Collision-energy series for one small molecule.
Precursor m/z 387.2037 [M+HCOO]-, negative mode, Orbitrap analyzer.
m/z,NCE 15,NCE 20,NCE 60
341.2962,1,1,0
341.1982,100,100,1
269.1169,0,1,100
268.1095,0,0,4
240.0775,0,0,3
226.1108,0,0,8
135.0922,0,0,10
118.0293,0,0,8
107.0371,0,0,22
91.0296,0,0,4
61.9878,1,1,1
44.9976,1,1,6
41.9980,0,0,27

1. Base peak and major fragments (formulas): 341.1982 C19H25N4O2-; 135.0922 C8H11N2-; 41.9980 CNO-
2. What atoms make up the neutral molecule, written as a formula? C19H26N4O2
3. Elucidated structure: CN(C)CCOc1ccc(NC(=O)c2n[nH]c3c2CCCCC3)cc1
